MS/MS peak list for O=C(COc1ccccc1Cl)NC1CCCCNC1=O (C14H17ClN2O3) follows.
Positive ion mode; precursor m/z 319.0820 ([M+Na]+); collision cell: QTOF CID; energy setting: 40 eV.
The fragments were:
strong (>30%): 153.0548 [C8H9O3+] 137.0602 [C8H9O2+]
medium (5-30%): 125.0605 [C7H9O2+] 122.0386 109.0654 [C7H9O+] 94.0421 79.0546 [C6H7+] 77.0392 [C6H5+]
